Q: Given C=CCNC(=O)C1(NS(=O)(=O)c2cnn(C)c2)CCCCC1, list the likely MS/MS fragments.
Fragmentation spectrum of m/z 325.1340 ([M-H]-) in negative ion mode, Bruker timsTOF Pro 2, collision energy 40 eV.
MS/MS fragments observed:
268.077  3 C11H14N3O3S-
243.081  10 C10H15N2O3S-
240.082  26 C10H14N3O2S-
164.108  3 C10H14NO-
160.019  100
145.008  13 C4H5N2O2S-
81.046  36 C4H5N2-
77.966  78 NO2S-
63.962  5 O2S-
CCS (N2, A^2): 176.8
